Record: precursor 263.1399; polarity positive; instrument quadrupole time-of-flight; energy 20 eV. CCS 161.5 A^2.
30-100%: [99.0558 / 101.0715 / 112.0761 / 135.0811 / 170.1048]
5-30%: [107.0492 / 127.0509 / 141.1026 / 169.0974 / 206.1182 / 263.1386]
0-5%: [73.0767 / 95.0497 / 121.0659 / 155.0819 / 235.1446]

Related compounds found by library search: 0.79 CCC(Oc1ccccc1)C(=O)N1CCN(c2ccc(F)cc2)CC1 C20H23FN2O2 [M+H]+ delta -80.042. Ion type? [M+H]+. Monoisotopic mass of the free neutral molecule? 262.1317. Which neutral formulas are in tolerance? C11H19FN2O4 (-1.0 ppm), C14H18N2O3 (+3.4 ppm), C9H18F4N2O2 (+8.3 ppm), C7H15FN8O2 (+9.2 ppm); 13 CHNOPSFCl formulas within 10 ppm. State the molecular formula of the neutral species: C14H18N2O3. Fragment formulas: 206.1182 C12H16NO2+, 170.1048 C8H14N2O2+, 169.0974 C8H13N2O2+, 135.0811 C9H11O+, 127.0509 C5H7N2O2+, 112.0761 C6H10NO+, 101.0715 C4H9N2O+, 99.0558 C4H7N2O+. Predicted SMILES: CCC(Oc1ccccc1)C(=O)N1CCNC(=O)C1.
